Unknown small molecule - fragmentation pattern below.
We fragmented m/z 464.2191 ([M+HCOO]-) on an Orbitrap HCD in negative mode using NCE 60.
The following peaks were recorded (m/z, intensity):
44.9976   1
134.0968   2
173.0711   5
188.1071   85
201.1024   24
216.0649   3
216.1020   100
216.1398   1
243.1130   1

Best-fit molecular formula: C25H29N3O3
Name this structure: 1-(3-CYCLOBUTANEAMIDOPHENYL)-5-OXO-N-[4-(PROPAN-2-YL)PHENYL]PYRROLIDINE-3-CARBOXAMIDE
Candidate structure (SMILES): C(=O)(Nc1cccc(N2CC(C(=O)Nc3ccc(C(C)C)cc3)CC2=O)c1)C1CCC1
